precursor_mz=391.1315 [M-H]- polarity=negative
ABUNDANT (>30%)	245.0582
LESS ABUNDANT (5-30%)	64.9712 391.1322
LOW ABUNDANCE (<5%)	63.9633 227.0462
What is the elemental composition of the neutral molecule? C17H23F3N2O3S. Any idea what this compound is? 2-(2,3-dihydro-1-benzofuran-5-yl)-N-[1-(2,2,2-trifluoroethyl)piperidin-4-yl]ethane-1-sulfonamide. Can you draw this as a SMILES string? O=S(=O)(CCc1ccc2c(c1)CCO2)NC1CCN(CC(F)(F)F)CC1. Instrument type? Bruker timsTOF Pro 2. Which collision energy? stepped 20/40/60 eV. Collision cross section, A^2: 194.8.
